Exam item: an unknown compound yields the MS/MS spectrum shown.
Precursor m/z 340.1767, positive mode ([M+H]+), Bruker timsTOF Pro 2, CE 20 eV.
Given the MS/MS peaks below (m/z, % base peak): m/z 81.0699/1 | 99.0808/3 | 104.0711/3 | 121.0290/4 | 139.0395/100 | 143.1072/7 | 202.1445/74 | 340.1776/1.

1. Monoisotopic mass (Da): 339.1682
2. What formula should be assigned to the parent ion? C17H26NO6+
3. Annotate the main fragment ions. 202.1445 C10H20NO3+, 143.1072 C8H15O2+, 139.0395 C7H7O3+, 121.0290 C7H5O2+, 99.0808 C6H11O+
4. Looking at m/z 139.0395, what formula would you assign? C7H7O3+
5. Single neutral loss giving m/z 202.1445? C7H6O3
6. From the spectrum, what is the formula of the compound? C17H25NO6
7. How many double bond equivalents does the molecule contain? 6
8. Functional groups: carboxylic acid; amide; furan
9. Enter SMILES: Cc1oc(CN(C)C(=O)C(C)OCC2CCCCO2)cc1C(=O)O
